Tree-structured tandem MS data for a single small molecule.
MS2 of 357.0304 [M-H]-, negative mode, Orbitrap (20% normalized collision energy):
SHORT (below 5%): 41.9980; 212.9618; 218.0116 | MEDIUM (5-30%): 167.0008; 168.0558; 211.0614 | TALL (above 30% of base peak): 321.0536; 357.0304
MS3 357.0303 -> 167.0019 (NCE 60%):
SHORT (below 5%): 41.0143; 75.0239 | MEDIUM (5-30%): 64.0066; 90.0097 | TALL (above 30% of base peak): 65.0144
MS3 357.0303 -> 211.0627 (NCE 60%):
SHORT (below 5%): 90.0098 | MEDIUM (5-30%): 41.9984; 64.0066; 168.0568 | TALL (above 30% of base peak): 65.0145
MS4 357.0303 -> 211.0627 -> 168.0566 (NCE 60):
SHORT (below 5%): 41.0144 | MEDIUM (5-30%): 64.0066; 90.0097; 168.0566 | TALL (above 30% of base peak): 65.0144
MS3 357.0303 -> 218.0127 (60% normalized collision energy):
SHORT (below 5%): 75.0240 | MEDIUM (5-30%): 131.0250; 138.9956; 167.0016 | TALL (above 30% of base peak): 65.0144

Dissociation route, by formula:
C17H11Cl2N4O- -(C6H4Cl2)-> C11H7N4O- -(CHNO)-> C10H6N3-
1. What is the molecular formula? C17H12Cl2N4O
2. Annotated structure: O=C(NN=Cc1cn[nH]c1-c1ccccc1)c1ccc(Cl)cc1Cl
3. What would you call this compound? 2,4-dichloro-N'-[(3-phenyl-1H-pyrazol-4-yl)methylene]benzohydrazide
